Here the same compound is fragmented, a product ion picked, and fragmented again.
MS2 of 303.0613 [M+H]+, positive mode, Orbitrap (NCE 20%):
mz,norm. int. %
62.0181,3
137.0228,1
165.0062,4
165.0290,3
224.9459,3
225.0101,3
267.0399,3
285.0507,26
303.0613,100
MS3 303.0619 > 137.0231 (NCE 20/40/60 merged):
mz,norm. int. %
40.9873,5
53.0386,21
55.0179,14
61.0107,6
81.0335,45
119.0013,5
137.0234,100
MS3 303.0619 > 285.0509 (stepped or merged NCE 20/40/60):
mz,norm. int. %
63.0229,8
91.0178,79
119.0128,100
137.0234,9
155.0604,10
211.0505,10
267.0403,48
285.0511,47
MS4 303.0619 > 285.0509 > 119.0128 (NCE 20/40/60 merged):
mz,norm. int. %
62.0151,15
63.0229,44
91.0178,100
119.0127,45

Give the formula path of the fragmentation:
C14H11N2O6+ -(C7H6N2O3)-> C7H5O3+
C14H11N2O6+ -(H2O)-> C14H9N2O5+ -(C7H6N2O3)-> C7H3O2+
formula: C14H10N2O6
smiles: O=C(O)c1cc(N=Nc2ccc(O)c(C(=O)O)c2)ccc1O
name: Olsalazine
